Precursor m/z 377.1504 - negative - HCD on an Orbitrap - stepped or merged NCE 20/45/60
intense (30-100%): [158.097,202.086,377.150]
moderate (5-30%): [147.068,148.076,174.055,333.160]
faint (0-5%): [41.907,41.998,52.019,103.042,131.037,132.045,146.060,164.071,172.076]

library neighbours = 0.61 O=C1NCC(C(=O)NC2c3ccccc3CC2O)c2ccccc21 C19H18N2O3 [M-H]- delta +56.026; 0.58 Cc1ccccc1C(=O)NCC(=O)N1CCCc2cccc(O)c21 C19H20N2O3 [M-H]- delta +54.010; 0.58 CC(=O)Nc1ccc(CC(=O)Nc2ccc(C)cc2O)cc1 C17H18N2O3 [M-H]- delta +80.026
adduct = [M-H]-
neutral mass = 378.1580
candidate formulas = C22H22N2O4 (-0.7 ppm), C9H25Cl2FN10O (+0.8 ppm), C12H28FN2O8P (+2.5 ppm), C17H31ClN2OS2 (+2.8 ppm); 46 CHNOPSFCl formulas within 5 ppm
formula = C22H22N2O4
diagnostic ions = 41.998 = cyanate
smiles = CC(=O)Nc1ccc(CC(=O)N2CCCC3(C2)OC(=O)c2ccccc23)cc1
